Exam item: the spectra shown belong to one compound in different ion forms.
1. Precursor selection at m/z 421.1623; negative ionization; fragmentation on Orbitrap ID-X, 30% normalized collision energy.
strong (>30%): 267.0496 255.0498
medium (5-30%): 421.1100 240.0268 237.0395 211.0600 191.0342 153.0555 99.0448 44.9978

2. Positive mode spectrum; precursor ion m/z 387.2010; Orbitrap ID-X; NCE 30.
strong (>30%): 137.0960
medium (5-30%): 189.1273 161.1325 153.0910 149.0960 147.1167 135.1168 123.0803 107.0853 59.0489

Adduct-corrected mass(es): 386.1929 from 421.1623 as [M+Cl]-, 386.1937 from 387.2010 as [M+H]+.
1. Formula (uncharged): C19H30O8
2. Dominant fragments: from the [M+H]+ precursor, 161.1325 C12H17+; 147.1167 C11H15+; 137.0960 C9H13O+; 123.0803 C8H11O+; 107.0853 C8H11+
3. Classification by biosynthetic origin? Terpenoids > Apocarotenoids > Megastigmanes
4. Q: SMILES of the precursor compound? CC1=CC(=O)CC(C)(C)C1C=CC(CO)OC1OC(CO)C(O)C(O)C1O
